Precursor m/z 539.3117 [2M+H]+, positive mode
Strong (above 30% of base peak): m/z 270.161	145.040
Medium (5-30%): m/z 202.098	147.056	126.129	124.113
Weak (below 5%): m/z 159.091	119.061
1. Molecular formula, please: C16H19N3O
2. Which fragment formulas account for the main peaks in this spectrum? 270.161 C16H20N3O+, 202.098 C11H12N3O+, 147.056 C8H7N2O+, 145.040 C8H5N2O+, 126.129 C8H16N+, 124.113 C8H14N+
3. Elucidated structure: C=CCN(C(=O)c1c[nH]c2ncccc12)C1CCCC1
4. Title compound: N-cyclopentyl-N-(prop-2-en-1-yl)-1H-pyrrolo[2,3-b]pyridine-3-carboxamide
5. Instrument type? Bruker timsTOF Pro 2
6. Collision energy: 20/40/60 eV combined
7. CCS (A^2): 233.2
